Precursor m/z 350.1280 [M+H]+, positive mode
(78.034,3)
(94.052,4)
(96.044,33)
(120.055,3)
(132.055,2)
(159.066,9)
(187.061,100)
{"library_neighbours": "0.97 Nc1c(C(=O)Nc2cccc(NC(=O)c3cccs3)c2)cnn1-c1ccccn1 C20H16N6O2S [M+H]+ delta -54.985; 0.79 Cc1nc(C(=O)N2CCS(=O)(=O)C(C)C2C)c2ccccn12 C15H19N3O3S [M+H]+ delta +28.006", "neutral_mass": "349.1209", "candidate_formulas": "C15H19N5O3S (-0.4 ppm), C16H12FN9 (+2.2 ppm), C8H22ClFN7O3P (+3.7 ppm), C17H20ClF4N (-3.8 ppm); 39 CHNOPSFCl formulas within 5 ppm", "formula": "C15H19N5O3S", "fragments": "187.061 C9H7N4O+, 159.066 C8H7N4+, 96.044 C5H6NO+", "smiles": "CCN(C(=O)c1cnn(-c2ccccn2)c1N)C1CCS(=O)(=O)C1", "instrument": "Orbitrap ID-X", "collision_energy": "NCE 15/20/60 merged"}
